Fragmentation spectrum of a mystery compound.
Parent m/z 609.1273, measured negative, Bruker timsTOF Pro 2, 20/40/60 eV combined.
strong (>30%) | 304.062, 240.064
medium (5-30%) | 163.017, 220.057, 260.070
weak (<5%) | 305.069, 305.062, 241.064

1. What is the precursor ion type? [2M-H]-
2. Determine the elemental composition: C13H11F4NO3
3. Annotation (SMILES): O=C(O)C1CCCN1C(=O)c1cc(F)cc(C(F)(F)F)c1
4. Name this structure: 1-[3-fluoro-5-(trifluoromethyl)benzoyl]pyrrolidine-2-carboxylic acid
